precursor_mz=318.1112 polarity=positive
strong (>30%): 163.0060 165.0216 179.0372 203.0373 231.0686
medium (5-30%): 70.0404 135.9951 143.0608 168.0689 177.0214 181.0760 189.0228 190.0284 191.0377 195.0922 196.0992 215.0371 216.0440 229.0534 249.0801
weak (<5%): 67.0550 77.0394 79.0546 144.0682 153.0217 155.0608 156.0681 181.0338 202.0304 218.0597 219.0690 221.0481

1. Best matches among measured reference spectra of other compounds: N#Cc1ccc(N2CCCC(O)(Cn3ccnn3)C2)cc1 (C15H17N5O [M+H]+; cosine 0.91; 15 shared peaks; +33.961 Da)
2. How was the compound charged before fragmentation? [M+H]+
3. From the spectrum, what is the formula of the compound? C15H16ClN5O
4. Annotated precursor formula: C15H17ClN5O+
5. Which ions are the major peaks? 231.0686 C13H12ClN2+; 179.0372 C9H8ClN2+; 165.0216 C8H6ClN2+
6. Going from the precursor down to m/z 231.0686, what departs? C2H5N3O
7. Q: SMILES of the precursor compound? n1(CC2(O)CCCN(c3ccc(C#N)c(Cl)c3)C2)ccnn1
8. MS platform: Bruker timsTOF Pro 2
9. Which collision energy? 40 eV
10. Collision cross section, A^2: 179.4
